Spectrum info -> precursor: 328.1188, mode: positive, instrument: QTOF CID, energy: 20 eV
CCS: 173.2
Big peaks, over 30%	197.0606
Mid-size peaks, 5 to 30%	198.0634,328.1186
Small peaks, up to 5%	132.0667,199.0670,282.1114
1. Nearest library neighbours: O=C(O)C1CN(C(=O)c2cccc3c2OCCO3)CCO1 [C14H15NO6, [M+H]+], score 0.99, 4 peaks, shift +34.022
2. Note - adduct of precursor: [M+H]+
3. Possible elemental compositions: C18H17NO5 (+2.6 ppm), C19H18FNOS (+6.8 ppm), C8H18ClF4N5O2 (+9.2 ppm), C12H22ClNO7 (+9.3 ppm); 49 CHNOPSFCl formulas within 10 ppm
4. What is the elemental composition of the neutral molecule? C18H17NO5
5. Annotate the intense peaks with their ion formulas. 197.0606 C13H9O2+
6. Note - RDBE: 11
7. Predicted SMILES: O=C(O)C1CN(C(=O)c2ccccc2Oc2ccccc2)CCO1
